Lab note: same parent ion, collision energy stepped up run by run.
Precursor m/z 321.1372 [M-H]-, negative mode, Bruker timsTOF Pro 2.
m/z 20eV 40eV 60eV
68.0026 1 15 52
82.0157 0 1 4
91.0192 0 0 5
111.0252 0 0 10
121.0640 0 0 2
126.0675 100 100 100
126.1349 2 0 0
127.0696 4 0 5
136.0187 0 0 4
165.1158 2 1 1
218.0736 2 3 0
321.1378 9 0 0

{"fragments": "126.0675 C5H8N3O-; 111.0252 C6H4FO-; 68.0026 C2N2O-", "formula": "C15H19FN4O3", "smiles": "CN(C)Cc1nc(C(C)(C)NC(=O)c2ccc(F)cc2O)no1", "name": "N-(2-{5-[(dimethylamino)methyl]-1,2,4-oxadiazol-3-yl}propan-2-yl)-4-fluoro-2-hydroxybenzamide"}
